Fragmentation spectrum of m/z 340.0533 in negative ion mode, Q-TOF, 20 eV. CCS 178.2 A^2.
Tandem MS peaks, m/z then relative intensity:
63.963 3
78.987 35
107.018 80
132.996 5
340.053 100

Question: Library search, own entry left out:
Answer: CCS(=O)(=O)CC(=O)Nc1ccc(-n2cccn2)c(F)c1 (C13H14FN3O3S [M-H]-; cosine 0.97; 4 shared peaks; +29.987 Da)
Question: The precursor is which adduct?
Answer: [M-H]-
Question: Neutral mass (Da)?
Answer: 341.0601
Question: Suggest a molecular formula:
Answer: C14H16ClN3O3S
Question: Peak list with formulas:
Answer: 132.996 C4H5O3S-, 107.018 C3H7O2S-, 78.987 CH3O2S-
Question: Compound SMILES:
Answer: CCS(=O)(=O)CC(=O)Nc1cc(C)nn1-c1cccc(Cl)c1
